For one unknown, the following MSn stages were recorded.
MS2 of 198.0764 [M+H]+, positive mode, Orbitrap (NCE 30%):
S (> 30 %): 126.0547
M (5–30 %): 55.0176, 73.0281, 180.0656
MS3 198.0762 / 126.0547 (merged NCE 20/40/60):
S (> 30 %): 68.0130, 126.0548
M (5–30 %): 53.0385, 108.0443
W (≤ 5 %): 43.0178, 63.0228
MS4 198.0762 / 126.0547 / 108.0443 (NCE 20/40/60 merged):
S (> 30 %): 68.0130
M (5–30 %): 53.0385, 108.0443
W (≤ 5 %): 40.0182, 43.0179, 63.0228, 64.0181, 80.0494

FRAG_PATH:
C9H12NO4+, minus C3H4O2 gives C6H8NO2+, minus H2O gives C6H6NO+
- Formula: C9H11NO4
- Compound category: Organoheterocyclic compounds > Pyridines and derivatives
- Write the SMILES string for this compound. Cc1cc(O)cc(=O)n1CCC(=O)O
